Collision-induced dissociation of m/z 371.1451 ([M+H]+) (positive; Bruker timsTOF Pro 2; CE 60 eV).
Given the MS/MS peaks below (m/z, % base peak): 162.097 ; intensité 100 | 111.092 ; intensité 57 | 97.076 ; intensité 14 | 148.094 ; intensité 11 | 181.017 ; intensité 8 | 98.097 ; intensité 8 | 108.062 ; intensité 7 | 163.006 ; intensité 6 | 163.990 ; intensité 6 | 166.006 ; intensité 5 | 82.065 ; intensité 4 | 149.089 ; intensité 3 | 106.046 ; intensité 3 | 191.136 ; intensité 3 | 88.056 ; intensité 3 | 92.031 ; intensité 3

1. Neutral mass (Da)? 370.1372
2. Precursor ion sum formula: C17H22ClF2N4O+
3. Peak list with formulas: 181.017 C8H6ClN2O+, 163.990 C8H3ClNO+, 162.097 C7H12F2N2+, 148.094 C7H12F2N+, 111.092 C6H11N2+, 108.062 C4H8F2N+, 98.097 C6H12N+, 82.065 C5H8N+
4. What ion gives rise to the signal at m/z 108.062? C4H8F2N+
5. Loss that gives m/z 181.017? C9H16F2N2
6. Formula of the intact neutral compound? C17H21ClF2N4O
7. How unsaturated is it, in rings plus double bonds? 8
8. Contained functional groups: tertiary amine; benzene ring; piperazine; pyrimidine; aryl chloride
9. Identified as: 6-chloro-2-{[4-(2,2-difluoroethyl)-3-ethylpiperazin-1-yl]methyl}-3,4-dihydroquinazolin-4-one
10. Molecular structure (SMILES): CCC1CN(Cc2nc3ccc(Cl)cc3c(=O)[nH]2)CCN1CC(F)F
